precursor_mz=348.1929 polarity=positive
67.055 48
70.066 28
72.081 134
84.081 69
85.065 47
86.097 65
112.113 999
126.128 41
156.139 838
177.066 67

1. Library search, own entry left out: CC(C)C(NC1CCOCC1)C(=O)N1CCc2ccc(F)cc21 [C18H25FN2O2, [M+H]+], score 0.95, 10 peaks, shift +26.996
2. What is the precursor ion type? [M+H]+
3. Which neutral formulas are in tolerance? C10H27ClFN7O3 (+2.4 ppm), C18H25N3O4 (+3.2 ppm), C12H27F2N3O6 (-3.4 ppm), C13H26ClN7O2 (+5.7 ppm); 34 CHNOPSFCl formulas within 10 ppm
4. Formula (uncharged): C18H25N3O4
5. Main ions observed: 177.066 C9H9N2O2+; 156.139 C9H18NO+; 112.113 C7H14N+; 84.081 C5H10N+; 72.081 C4H10N+
6. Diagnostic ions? 72.081 = valine immonium
7. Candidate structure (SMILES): CC(C)C(NC1CCOCC1)C(=O)Nc1ccc2oc(=O)n(C)c2c1
8. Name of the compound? 3-methyl-N-(3-methyl-2-oxo-2,3-dihydro-1,3-benzoxazol-5-yl)-2-[(oxan-4-yl)amino]butanamide
9. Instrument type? Bruker timsTOF Pro 2
10. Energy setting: 40 eV
